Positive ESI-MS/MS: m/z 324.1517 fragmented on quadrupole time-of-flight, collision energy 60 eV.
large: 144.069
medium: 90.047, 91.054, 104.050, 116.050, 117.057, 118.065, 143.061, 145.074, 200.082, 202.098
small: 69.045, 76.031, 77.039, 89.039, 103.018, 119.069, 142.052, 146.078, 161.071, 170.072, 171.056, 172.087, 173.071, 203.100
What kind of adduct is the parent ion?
[M+H]+
Anyone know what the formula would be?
C19H18FN3O
Structural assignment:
CC(c1ccc(F)cc1)N(C)C(=O)c1ccc(-n2ccnc2)cc1
